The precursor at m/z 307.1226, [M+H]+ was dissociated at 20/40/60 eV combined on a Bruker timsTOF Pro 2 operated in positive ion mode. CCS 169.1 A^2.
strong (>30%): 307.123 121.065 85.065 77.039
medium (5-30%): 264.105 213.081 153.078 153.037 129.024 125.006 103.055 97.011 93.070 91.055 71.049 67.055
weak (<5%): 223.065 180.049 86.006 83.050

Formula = C14H18N4O2S
Smiles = c1ccc(OCCSc2nnnn2CC2CCCO2)cc1
